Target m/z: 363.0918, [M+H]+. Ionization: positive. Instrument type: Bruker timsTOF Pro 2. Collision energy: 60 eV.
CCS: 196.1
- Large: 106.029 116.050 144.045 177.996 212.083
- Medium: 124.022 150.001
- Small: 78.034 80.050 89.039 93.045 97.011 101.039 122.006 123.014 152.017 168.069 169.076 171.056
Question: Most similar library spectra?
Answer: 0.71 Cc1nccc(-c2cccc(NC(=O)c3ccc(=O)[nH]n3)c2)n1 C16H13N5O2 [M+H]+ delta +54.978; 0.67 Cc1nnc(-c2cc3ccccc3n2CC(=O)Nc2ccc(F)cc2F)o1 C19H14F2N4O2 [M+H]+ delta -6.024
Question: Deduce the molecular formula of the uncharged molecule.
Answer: C19H14N4O2S
Question: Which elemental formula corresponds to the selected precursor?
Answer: C19H15N4O2S+
Question: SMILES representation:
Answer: Cc1nccc(-c2cccc(NC(=O)c3csc(-c4ccco4)n3)c2)n1
Question: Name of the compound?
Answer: 2-(furan-2-yl)-N-[3-(2-methylpyrimidin-4-yl)phenyl]-1,3-thiazole-4-carboxamide
